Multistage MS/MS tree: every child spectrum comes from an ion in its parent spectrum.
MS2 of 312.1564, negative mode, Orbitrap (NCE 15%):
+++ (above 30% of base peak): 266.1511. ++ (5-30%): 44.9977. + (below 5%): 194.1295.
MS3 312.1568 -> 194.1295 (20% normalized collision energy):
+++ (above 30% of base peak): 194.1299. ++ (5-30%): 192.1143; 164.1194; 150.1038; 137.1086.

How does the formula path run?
C14H22N3O5- -(C4H6O4)-> C10H16N3O-
Adduct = [M+HCOO]-
Formula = C13H21N3O3
Smiles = CCN(CCO)c1cc(C(C)(C)C)nc(C(=O)O)n1
